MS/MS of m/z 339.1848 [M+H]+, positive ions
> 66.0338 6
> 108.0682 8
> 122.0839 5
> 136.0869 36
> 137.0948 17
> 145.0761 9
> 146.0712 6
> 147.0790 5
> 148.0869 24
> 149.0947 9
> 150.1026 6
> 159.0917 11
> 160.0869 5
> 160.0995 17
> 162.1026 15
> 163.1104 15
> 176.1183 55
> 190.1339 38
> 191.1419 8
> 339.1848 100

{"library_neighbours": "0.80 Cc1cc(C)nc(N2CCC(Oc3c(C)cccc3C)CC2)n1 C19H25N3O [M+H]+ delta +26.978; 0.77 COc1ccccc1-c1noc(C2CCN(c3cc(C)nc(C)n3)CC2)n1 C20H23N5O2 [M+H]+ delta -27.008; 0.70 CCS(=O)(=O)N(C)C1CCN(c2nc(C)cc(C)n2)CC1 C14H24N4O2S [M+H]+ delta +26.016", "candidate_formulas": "C16H26N4O2S (-0.4 ppm), C15H28ClFN2O3 (+0.8 ppm), C16H23F5N2 (-1.8 ppm), C15H30O6S (+3.6 ppm), C9H23FN10OS (+4.2 ppm); 17 CHNOPSFCl formulas within 5 ppm", "formula": "C16H26N4O2S", "precursor_ion": "C16H27N4O2S+", "fragments": "190.1339 C11H16N3+, 176.1183 C10H14N3+, 160.0995 C10H12N2+, 148.0869 C8H10N3+, 136.0869 C7H10N3+", "smiles": "Cc1ncnc(N2CCC(S(=O)(=O)N3CCCCC3)CC2)c1C", "instrument": "Orbitrap ID-X, MSn scans merged into one pseudo-MS2", "collision_energy": "merged NCE 20/40/45/60"}
